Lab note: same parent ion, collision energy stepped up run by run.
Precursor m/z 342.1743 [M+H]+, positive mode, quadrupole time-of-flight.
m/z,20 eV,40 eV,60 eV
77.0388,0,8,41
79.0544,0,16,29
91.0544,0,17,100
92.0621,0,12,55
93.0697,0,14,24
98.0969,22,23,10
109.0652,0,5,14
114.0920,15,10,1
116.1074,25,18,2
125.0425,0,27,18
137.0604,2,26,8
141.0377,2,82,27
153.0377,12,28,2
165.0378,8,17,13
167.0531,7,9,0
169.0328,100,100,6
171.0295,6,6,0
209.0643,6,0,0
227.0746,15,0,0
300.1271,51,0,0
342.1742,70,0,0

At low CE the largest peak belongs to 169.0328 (C8H9O2S+); by high CE, 91.0544 (C7H7+) is largest.
Q: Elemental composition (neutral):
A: C17H27NO4S
Q: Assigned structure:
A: CCCOc1cc(C)c(C)cc1S(=O)(=O)N1CC(C)OC(C)C1
